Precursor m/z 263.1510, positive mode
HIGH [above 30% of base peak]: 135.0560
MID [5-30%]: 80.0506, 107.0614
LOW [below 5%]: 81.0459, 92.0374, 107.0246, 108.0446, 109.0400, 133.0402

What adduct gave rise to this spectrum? [M+H]+
Possible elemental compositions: C13H18N4O2 (+2.9 ppm), C11H23N2O3P (-3.5 ppm), C8H19ClN8 (+6.1 ppm), C8H18F4N4O (+7.8 ppm); 8 CHNOPSFCl formulas within 10 ppm
Formula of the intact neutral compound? C13H18N4O2
Precursor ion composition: C13H19N4O2+
Which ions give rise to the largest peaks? 135.0560 C7H7N2O+, 109.0400 C5H5N2O+, 107.0614 C6H7N2+, 107.0246 C5H3N2O+, 80.0506 C5H6N+
Any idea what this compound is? 1-(3-{4H,5H,6H-pyrrolo[1,2-b]pyrazole-3-carbonyl}imidazolidin-1-yl)propan-1-one
Best-matching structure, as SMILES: CCC(=O)N1CCN(C(=O)c2cnn3c2CCC3)C1
Instrument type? Bruker timsTOF Pro 2
CE: 60 eV
CCS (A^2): 164.1
